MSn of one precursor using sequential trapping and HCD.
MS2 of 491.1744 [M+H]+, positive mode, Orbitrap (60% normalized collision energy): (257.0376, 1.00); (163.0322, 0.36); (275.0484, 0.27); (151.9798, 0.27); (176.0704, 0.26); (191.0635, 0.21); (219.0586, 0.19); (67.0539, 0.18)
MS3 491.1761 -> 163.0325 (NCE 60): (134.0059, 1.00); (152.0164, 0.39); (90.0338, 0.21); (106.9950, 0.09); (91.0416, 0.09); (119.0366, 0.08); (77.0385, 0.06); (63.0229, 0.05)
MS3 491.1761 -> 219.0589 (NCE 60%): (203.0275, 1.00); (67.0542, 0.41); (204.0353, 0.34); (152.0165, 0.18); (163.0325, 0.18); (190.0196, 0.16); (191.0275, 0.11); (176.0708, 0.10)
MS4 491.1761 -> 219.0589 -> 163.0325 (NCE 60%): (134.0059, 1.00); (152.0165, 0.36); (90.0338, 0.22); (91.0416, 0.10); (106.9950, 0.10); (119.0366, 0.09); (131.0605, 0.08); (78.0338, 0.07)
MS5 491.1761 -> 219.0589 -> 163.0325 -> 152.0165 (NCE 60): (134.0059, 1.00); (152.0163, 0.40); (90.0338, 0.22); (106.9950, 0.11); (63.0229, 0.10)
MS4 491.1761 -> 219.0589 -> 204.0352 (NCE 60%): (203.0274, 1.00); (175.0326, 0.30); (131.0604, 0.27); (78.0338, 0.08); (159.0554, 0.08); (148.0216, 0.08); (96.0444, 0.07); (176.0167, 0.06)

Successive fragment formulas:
C26H27N4O4S+ -(C15H16N2O3)-> C11H11N2OS+ -(C3H4O)-> C8H7N2S+
C26H27N4O4S+ -(C15H16N2O3)-> C11H11N2OS+ -(CH3)-> C10H8N2OS+
What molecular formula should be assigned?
C26H26N4O4S
What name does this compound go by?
N-(3-METHOXYPHENYL)-1-[3-(3-METHOXYPHENYL)-4-OXO-3H,4H-THIENO[3,2-D]PYRIMIDIN-2-YL]PIPERIDINE-3-CARBOXAMIDE
Give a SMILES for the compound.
COc1cccc(NC(=O)C2CCCN(c3nc4ccsc4c(=O)n3-c3cccc(OC)c3)C2)c1
